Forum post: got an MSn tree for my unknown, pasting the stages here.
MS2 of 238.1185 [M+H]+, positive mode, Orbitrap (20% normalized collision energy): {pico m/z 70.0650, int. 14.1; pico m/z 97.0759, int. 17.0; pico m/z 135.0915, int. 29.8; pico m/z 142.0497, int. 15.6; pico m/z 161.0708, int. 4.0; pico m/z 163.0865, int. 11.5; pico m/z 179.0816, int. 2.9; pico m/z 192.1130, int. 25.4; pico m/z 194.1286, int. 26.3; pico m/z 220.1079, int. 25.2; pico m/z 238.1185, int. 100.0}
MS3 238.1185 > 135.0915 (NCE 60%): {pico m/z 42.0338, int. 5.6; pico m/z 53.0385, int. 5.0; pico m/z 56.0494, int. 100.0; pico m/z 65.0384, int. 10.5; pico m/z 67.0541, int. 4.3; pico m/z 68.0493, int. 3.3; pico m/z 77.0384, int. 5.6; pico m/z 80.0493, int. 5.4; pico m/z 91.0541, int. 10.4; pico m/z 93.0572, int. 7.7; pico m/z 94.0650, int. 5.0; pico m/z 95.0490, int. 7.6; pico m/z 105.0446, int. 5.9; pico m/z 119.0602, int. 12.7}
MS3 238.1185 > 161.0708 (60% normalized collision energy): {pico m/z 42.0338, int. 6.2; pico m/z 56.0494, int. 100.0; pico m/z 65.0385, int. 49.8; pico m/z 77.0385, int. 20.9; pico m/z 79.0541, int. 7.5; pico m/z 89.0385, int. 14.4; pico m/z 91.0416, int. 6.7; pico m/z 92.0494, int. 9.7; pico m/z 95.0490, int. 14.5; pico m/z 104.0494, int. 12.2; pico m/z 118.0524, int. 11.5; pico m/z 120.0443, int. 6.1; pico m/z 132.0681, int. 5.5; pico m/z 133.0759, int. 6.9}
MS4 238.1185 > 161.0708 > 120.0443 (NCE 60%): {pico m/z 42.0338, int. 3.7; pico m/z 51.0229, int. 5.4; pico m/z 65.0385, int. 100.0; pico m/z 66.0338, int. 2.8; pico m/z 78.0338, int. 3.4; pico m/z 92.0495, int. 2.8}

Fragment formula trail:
C11H16N3O3+ -(C3H5NO3)-> C8H11N2+
C11H16N3O3+ -(C2H7NO2)-> C9H9N2O+ -(C2H3N)-> C7H6NO+
FORMULA	C11H15N3O3
NAME	2-(1,5-dimethyl-1H-pyrazol-4-yl)-1-methyl-5-oxopyrrolidine-3-carboxylic acid
SMILES	Cc1c(C2C(C(=O)O)CC(=O)N2C)cnn1C
